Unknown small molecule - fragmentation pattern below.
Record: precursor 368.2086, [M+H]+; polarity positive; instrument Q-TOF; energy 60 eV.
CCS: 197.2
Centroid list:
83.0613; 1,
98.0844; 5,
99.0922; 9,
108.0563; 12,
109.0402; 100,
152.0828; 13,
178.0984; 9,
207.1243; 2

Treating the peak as [M+H]+ leaves a neutral of 368.2086 - 1.0073 = 367.2013 Da.
Formula: C20H25N5O2, +1.4 ppm, RDBE 11 (one of 35 candidates at 10 ppm).
Main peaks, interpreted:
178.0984 C9H12N3O+, loss of C11H14N2O
152.0828 C7H10N3O+, loss of C13H16N2O
109.0402 C5H5N2O+, loss of C15H21N3O
108.0563 C5H6N3+, loss of C15H20N2O2
99.0922 C5H11N2+, loss of C15H15N3O2
98.0844 C5H10N2+, loss of C15H16N3O2
Conclusion: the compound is c12ccccc1CCCN2C(=O)CN1CCN(C(=O)c2cc(C)n[nH]2)CC1, formula C20H25N5O2.
